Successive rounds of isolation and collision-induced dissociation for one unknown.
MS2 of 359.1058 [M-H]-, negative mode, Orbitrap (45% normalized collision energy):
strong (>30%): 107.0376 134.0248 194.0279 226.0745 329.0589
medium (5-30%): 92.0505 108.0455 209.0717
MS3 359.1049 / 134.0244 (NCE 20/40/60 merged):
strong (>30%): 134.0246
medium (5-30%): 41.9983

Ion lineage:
C18H19N2O4S-, minus C11H15NO2S gives C7H4NO2-
Molecular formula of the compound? C18H20N2O4S. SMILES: CCOc1ccccc1NC(=O)c1ccccc1NS(=O)(=O)C1CC1.
